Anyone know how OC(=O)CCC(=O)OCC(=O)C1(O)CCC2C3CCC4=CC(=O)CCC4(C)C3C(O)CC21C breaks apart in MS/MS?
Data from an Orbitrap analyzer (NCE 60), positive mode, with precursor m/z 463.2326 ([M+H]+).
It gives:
large, 30-100%: 101.0232 [C4H5O3+]	121.0647 [C8H9O+]	97.0646 [C6H9O+]	119.0855 [C9H11+]	73.0282 [C3H5O2+]	55.0177 [C3H3O+]	105.0698 [C8H9+]. medium, 5-30%: 131.0855 [C10H11+]	145.1011 [C11H13+]	123.0802 [C8H11O+]	157.1010 [C12H13+]	143.0857 [C11H11+].
